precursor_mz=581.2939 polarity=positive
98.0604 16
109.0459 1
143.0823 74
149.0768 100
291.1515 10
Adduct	[2M+H]+
Formula	C16H19FN2O2
Fragments	143.0823 C6H11N2O2+, 98.0604 C5H8NO+
Smiles	O=C1CCCC(C(=O)NC2CCCc3cc(F)ccc32)N1
Instrument	Bruker timsTOF Pro 2
Collision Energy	40 eV
Ccs	229.7
